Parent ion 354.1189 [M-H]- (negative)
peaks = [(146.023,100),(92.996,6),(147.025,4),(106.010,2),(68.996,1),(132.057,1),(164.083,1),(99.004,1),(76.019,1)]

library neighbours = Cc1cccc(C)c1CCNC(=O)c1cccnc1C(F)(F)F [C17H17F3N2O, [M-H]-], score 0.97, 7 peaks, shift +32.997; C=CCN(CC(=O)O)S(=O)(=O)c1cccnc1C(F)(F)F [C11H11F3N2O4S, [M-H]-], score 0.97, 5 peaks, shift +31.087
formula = C15H16F3N5O2
precursor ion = C15H15F3N5O2-
fragments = 146.023 C6H3F3N-
name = N-[2-(methoxymethyl)-5H,6H,7H,8H-[1,2,4]triazolo[1,5-a]pyridin-6-yl]-2-(trifluoromethyl)pyridine-3-carboxamide
smiles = COCc1nc2n(n1)CC(NC(=O)c1cccnc1C(F)(F)F)CC2
instrument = Bruker timsTOF Pro 2
collision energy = 60 eV
ccs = 180.6
